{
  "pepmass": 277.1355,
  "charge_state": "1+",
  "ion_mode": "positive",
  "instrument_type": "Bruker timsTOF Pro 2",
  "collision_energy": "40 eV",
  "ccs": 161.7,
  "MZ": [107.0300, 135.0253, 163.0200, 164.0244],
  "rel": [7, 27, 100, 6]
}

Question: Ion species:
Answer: [M+H]+
Question: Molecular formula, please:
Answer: C15H17FN2O2
Question: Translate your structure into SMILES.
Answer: CNC1CCN(C(=O)c2ccc(F)c3occc23)CC1
